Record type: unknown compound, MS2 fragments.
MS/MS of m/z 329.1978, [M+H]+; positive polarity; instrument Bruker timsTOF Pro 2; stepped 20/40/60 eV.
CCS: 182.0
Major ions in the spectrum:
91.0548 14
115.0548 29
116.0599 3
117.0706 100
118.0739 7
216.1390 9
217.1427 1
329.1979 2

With [M+H]+ as the ion type, we get M = 329.1978 - 1.0073 = 328.1905.
How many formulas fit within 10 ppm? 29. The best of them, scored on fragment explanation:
C11H24N10S -0.3 ppm, 93%
C18H24N4O2 +1.8 ppm, 99%
C11H21FN10O +6.5 ppm, 98%
Result: C18H24N4O2 (+1.8 ppm, RDBE 9). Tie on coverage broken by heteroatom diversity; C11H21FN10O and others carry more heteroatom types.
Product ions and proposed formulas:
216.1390 C14H18NO+, loss of C4H7N3O
117.0706 C9H9+, loss of C9H16N4O2
115.0548 C9H7+, loss of C9H18N4O2
91.0548 C7H7+, loss of C11H18N4O2; benzyl/tropylium
Which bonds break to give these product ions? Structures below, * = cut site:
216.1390 *C1CC(OC)CN1CC=Cc1ccccc1
117.0706 *CC=Cc1ccccc1
115.0548 *CC=Cc1ccccc1
The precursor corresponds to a C18H24N4O2 species with structure CCn1c(C2CC(OC)CN2CC=Cc2ccccc2)n[nH]c1=O.
